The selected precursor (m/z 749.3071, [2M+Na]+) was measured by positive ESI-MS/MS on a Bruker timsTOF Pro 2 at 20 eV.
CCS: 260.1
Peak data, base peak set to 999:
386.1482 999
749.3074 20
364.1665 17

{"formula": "C21H21N3O3", "fragments": "386.1482 C21H21N3NaO3+", "rdbe": "13"}
